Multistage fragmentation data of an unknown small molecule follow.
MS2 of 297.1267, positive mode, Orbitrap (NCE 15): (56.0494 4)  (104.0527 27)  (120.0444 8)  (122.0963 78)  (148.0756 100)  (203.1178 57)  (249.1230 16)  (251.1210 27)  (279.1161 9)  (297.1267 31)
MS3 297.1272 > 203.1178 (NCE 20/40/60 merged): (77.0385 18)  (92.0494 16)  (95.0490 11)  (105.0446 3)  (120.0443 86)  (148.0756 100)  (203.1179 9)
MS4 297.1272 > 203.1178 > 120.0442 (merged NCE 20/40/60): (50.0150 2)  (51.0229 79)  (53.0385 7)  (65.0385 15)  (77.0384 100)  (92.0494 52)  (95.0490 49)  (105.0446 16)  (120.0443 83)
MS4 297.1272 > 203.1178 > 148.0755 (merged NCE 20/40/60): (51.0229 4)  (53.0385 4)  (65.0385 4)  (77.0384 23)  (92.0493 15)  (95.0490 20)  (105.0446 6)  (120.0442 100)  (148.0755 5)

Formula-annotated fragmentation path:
C14H21N2O3S+ -(C2H6O2S)-> C12H15N2O+ -(C5H9N)-> C7H6NO+
C14H21N2O3S+ -(C2H6O2S)-> C12H15N2O+ -(C3H5N)-> C9H10NO+
adduct	[M+H]+
formula	C14H20N2O3S
smiles	CCN(C(=O)NC(CCSC)C(=O)O)c1ccccc1
